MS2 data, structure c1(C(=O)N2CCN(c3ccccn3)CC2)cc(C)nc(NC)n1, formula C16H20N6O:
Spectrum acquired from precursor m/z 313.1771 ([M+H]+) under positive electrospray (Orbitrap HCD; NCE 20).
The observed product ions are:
w, ≤ 5 %: 270.135 [C14H16N5O+] 122.071 [C6H8N3+] 110.071 [C5H8N3+]
m, 5–30 %: 295.167 [C16H19N6+] 121.076 [C7H9N2+]
s, > 30 %: 313.177 [C16H21N6O+] 193.109 [C9H13N4O+]
